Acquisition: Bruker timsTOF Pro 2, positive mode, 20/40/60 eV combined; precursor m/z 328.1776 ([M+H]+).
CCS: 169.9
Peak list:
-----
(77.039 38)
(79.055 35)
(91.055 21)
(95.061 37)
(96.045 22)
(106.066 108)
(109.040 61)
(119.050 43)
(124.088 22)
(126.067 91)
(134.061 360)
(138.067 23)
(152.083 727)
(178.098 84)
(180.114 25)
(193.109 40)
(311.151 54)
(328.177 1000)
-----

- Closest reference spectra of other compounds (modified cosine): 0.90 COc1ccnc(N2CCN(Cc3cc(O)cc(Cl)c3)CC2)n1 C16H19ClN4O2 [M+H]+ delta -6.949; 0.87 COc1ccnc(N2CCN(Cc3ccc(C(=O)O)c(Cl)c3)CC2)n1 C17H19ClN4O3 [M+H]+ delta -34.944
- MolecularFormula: C17H21N5O2
- Product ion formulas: 178.098 C9H12N3O+; 152.083 C7H10N3O+; 134.061 C8H8NO+; 126.067 C5H8N3O+; 106.066 C7H8N+
- Can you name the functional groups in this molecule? amide, methoxy, tertiary amine, benzene ring, piperazine, pyrimidine
- Propose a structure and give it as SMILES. COc1ccnc(N2CCN(Cc3cccc(C(N)=O)c3)CC2)n1
